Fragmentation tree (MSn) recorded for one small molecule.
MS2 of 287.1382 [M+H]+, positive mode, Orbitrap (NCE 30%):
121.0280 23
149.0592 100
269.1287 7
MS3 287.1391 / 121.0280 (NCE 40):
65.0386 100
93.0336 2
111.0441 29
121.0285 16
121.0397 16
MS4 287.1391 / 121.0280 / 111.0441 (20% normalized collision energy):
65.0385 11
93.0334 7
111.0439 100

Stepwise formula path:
C16H19N2O3+, minus C9H14N2O gives C7H5O2+
formula	C16H18N2O3
smiles	CCOc1ccc(C(=O)Nc2c(C)ccn(C)c2=O)cc1
